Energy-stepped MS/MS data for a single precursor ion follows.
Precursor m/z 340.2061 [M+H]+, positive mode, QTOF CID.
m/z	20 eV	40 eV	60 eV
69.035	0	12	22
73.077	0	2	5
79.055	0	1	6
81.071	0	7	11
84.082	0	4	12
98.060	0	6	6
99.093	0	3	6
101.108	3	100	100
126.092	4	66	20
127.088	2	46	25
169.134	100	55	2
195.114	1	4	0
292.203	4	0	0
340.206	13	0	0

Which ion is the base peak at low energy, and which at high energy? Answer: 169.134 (C9H17N2O+) and 101.108 (C5H13N2+), respectively.
Q: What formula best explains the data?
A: C17H29N3O2S
Q: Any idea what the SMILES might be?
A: CSC1CCCC(NC(=O)N2CCCN(C(=O)C3CC3)CC2)C1
